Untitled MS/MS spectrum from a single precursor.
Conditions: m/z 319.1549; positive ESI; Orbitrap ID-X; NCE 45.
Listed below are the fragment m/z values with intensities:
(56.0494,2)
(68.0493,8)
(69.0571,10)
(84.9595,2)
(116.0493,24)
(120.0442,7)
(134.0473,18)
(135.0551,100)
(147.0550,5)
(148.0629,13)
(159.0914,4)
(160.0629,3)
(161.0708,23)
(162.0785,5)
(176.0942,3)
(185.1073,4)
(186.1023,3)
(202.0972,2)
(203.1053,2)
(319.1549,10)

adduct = [M+H]+
formula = C19H18N4O
smiles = N#Cc1cccc(CN2CCN(c3nc4ccccc4o3)CC2)c1
